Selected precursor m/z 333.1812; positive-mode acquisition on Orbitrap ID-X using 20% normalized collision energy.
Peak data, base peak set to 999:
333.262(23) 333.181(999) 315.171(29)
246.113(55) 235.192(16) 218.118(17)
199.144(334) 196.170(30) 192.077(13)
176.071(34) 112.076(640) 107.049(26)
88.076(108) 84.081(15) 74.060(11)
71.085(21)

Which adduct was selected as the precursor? [M+H]+. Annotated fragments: 246.113 C14H16NO3+; 199.144 C10H19N2O2+; 176.071 C10H10NO2+; 112.076 C6H10NO+; 88.076 C4H10NO+. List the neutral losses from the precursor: C4H9NO (morpholine) to 246.113. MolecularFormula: C18H24N2O4. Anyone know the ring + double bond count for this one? 8. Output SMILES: O=C(Cc1cccc(O)c1)N1CCC(C(=O)N2CCOCC2)CC1. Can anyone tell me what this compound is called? 2-(3-hydroxyphenyl)-1-[4-(morpholine-4-carbonyl)piperidin-1-yl]ethan-1-one.
